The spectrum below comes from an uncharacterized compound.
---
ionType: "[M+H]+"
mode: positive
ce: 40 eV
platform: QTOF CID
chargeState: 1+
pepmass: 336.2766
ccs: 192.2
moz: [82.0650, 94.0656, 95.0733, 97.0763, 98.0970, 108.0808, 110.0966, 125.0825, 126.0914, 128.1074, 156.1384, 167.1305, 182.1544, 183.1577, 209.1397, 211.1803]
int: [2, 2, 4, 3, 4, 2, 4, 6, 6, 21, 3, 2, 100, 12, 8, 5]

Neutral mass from [M+H]+: 336.2766 - 1.0073 = 335.2693 Da.
A 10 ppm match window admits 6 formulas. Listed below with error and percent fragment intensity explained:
C15H34FN5O2 -1.0 ppm, 18%
C18H33N5O +2.4 ppm, 93%
C16H38N3O2P -2.5 ppm, 25%
C15H37N5OS -7.6 ppm, 15%
We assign C18H33N5O, which fits the MS/MS peaks best (+2.4 ppm; RDBE = 5).
Fragment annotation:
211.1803 C12H23N2O+, loss of C6H11N3
182.1544 C11H20NO+, loss of C7H14N4
128.1074 C7H14NO+, loss of C11H20N4
126.0914 C7H12NO+, loss of C11H22N4
125.0825 C5H9N4+, loss of C13H25NO
110.0966 C7H12N+, loss of C11H22N4O
98.0970 C6H12N+, loss of C12H22N4O
Fragment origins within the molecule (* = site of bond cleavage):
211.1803 *CN1CCN(C(=O)C(C)(C)C)CC1(C)C
182.1544 *CCN(CC(*)(C)C)C(=O)C(C)(C)C
The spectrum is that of 1-{4-[(1-tert-butyl-1H-1,2,3-triazol-4-yl)methyl]-3,3-dimethylpiperazin-1-yl}-2,2-dimethylpropan-1-one, C18H33N5O, SMILES CC(C)(C)C(=O)N1CCN(Cc2cn(C(C)(C)C)nn2)C(C)(C)C1.
